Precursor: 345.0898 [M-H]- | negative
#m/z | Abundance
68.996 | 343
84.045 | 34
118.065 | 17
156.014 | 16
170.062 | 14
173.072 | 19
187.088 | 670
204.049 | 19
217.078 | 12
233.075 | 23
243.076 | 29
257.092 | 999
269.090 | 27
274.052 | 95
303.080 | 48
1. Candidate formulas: C15H17F3N2O2S (+2.3 ppm), C15H20FO6P (-3.1 ppm), C12H24ClFN2O2S2 (+5.5 ppm); 101 CHNOPSFCl formulas within 10 ppm
2. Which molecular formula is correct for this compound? C15H17F3N2O2S
3. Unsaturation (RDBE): 7
4. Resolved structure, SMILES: CC(=O)N1CSCC1C(=O)NC(C)(c1ccccc1)C(F)(F)F
5. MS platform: Bruker timsTOF Pro 2
6. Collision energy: 40 eV
7. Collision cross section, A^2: 170.5
